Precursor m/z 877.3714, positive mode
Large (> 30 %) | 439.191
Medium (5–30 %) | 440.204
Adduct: [2M+H]+
Formula: C21H30N2O6S
Precursor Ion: C42H61N4O12S2+
Instrument: Bruker timsTOF Pro 2
Collision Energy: 40 eV
Ccs: 284.5
